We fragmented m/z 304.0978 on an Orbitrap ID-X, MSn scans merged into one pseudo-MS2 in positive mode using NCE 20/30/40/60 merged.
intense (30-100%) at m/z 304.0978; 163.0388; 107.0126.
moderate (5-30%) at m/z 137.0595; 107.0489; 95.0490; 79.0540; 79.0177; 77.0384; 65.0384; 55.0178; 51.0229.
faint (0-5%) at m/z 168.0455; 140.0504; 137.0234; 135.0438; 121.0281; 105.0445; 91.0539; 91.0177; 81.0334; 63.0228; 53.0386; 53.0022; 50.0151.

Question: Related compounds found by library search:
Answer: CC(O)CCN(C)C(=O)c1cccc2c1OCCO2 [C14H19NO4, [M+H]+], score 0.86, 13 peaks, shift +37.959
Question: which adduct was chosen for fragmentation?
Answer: [M+H]+
Question: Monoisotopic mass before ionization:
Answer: 303.0907
Question: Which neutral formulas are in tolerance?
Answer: C16H14FNO4 (-0.5 ppm), C9H14FN7O2S (-2.8 ppm), C11H23ClFNOS2 (+3.8 ppm); 26 CHNOPSFCl formulas within 5 ppm
Question: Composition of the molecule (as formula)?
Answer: C16H14FNO4
Question: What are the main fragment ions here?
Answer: 163.0388 C9H7O3+, 137.0595 C8H9O2+, 107.0489 C7H7O+, 107.0126 C6H3O2+, 79.0540 C6H7+, 79.0177 C5H3O+, 77.0384 C6H5+, 65.0384 C5H5+
Question: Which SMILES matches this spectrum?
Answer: COc1cc(NC(=O)c2cccc3c2OCCO3)ccc1F
